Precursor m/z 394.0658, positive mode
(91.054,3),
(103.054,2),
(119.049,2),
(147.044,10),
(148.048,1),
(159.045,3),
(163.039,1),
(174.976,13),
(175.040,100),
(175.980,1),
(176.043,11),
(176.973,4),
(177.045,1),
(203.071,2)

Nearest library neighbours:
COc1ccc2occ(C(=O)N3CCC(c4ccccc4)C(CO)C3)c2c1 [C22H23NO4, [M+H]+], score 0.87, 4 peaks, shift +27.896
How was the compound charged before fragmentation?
[M+H]+
Neutral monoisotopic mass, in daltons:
393.0579
Possible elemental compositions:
C19H14ClF2NO4 (+1.5 ppm), C9H21Cl2N7O2S2 (+2.6 ppm), C16H16Cl2F3N3O (-9.5 ppm); 193 CHNOPSFCl formulas within 10 ppm
What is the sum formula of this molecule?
C19H14ClF2NO4
Total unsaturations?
12
SMILES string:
CCOC(=O)c1oc2ccccc2c1CNC(=O)c1cc(F)c(F)cc1Cl
Which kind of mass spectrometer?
Bruker timsTOF Pro 2
Collision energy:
40 eV
CCS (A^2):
186.7
